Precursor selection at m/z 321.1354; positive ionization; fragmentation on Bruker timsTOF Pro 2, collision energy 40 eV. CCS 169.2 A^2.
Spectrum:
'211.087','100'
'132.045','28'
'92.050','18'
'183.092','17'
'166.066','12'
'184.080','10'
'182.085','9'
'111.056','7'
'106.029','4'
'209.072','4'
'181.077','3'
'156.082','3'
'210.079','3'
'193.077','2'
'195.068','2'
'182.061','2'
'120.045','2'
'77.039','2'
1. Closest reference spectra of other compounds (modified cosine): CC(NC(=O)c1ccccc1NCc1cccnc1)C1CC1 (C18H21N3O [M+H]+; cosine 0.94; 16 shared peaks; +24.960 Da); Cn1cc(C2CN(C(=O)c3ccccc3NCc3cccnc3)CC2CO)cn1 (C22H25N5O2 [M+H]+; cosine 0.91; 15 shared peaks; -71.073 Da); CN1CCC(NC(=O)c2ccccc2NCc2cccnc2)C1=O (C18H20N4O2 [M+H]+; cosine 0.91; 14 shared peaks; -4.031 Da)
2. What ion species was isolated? [M+H]+
3. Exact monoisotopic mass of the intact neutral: 320.1273
4. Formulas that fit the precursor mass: C11H16N10S (+0.3 ppm), C18H16N4O2 (+2.5 ppm), C11H21FN6S2 (+8.8 ppm); 50 CHNOPSFCl formulas within 10 ppm
5. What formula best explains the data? C18H16N4O2
6. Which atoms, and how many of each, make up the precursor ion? C18H17N4O2+
7. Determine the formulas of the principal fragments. 211.087 C13H11N2O+, 183.092 C12H11N2+, 166.066 C12H8N+, 132.045 C8H6NO+, 92.050 C6H6N+
8. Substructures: amide, aniline nitrogen, benzene ring, pyridine
9. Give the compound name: N-(3-hydroxypyridin-2-yl)-2-{[(pyridin-3-yl)methyl]amino}benzamide
10. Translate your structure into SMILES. O=C(Nc1ncccc1O)c1ccccc1NCc1cccnc1
